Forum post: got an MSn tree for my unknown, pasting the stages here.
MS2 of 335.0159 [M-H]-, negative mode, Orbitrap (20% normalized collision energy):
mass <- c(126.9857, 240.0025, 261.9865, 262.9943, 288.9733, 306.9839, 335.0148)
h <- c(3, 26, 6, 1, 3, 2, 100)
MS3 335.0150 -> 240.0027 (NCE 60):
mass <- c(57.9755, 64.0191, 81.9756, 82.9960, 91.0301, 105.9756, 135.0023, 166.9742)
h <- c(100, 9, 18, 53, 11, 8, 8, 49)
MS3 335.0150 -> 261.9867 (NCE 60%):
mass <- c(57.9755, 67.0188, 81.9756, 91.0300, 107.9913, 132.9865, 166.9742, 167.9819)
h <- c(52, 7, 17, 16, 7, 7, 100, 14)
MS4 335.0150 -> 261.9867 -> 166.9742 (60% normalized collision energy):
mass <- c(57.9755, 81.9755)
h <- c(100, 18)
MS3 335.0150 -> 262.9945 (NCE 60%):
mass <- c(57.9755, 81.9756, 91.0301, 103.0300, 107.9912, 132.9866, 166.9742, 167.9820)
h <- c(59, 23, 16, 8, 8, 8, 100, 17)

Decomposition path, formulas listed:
C14H11N2O4S2- -(C5H3O2)-> C9H8N2O2S2-
C14H11N2O4S2- -(C3H5O2)-> C11H6N2O2S2- -(C5H3O2)-> C6H3N2S2-
C14H11N2O4S2- -(C3H4O2)-> C11H7N2O2S2-
Neutral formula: C14H12N2O4S2
Annotated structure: CCOC(=O)c1sc(NC(=O)c2ccco2)c(SC#N)c1C
